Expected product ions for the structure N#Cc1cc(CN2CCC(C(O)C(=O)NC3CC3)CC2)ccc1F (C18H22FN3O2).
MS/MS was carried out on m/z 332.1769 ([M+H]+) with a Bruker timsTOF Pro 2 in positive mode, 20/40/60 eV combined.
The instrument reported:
m/z | relative abundance | label
82.0652 | 2.4 | C5H8N+
84.0811 | 2.0 | C5H10N+
107.0293 | 13.8 | C7H4F+
112.0757 | 3.6 | C6H10NO+
134.0403 | 100.0 | C8H5FN+
215.0983 | 3.6 | C13H12FN2+
247.1245 | 45.4 | C14H16FN2O+
275.1194 | 11.0 | C15H16FN2O2+
332.1774 | 78.9 | C18H23FN3O2+
CCS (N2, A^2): 176.7
